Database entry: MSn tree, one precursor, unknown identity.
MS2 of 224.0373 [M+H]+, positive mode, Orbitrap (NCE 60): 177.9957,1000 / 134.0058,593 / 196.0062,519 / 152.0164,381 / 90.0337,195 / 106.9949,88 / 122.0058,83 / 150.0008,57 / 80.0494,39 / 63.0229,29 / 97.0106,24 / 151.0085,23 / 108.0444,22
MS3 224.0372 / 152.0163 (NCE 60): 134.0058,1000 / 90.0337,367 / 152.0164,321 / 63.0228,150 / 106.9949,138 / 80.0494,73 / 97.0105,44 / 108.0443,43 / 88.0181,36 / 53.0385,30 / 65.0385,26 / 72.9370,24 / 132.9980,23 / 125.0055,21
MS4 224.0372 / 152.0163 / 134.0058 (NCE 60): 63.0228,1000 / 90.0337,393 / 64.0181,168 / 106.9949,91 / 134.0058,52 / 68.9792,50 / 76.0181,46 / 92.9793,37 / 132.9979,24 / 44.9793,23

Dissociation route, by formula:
C10H10NO3S+, minus C3H4O2 gives C7H6NOS+, minus H2O gives C7H4NS+
Question: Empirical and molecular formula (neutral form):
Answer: C10H9NO3S
Question: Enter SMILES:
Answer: CCOc1ccnc2sc(C(=O)O)cc12
